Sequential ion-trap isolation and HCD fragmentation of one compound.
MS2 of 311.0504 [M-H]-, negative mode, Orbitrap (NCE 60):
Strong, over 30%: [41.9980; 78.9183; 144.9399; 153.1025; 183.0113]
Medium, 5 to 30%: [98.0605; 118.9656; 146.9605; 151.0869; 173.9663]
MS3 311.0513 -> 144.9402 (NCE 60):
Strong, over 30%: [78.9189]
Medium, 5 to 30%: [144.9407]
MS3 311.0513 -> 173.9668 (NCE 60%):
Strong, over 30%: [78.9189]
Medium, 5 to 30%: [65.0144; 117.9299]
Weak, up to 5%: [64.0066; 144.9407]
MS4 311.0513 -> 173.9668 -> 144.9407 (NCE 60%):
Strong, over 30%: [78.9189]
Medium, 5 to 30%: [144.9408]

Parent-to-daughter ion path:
C12H16BrN4O- -(C9H14N2O)-> C3H2BrN2-
C12H16BrN4O- -(C8H11NO)-> C4H5BrN3- -(CH3N)-> C3H2BrN2-
{"formula": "C12H17BrN4O", "smiles": "NC1CC2CC(C(=O)NCc3[nH]ncc3Br)CC12"}
